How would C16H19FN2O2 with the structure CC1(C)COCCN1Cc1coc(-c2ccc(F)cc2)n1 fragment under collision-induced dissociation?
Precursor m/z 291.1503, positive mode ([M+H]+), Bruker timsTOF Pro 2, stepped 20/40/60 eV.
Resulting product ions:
- +++ (over 30%): 121.0452 291.1510 101.0389
- ++ (5 to 30%): 176.0512 148.0561
- + (up to 5%): 219.0933 75.0231 129.0451
